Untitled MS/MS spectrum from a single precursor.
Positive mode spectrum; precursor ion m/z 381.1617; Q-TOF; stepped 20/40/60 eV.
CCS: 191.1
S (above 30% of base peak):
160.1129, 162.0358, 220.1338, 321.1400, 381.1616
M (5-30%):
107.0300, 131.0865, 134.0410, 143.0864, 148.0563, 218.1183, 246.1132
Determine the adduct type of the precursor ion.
[M+H]+
Chemical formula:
C22H21FN2O3
Assigned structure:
COC(=O)C1(c2ccccc2)CCN(C(=O)c2cc3c(F)cccc3[nH]2)CC1
